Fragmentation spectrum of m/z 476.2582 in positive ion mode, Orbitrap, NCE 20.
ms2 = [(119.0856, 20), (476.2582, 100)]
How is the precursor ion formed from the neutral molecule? [M+H]+. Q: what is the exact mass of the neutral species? 475.2496. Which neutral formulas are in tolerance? C23H39FNO6P (+2.1 ppm), C26H30FN7O (+2.8 ppm), C21H36F2N5O3P (-3.1 ppm), C25H37F4NOS (-4.8 ppm); 73 CHNOPSFCl formulas within 5 ppm. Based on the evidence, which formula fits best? C26H30FN7O. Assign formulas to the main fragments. 119.0856 C9H11+. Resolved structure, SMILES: COc1cc2c(-c3cnn4cc(N5CCC(N6CCN(C)CC6)CC5)cnc34)ccnc2cc1F. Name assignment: ALK2-IN-4.
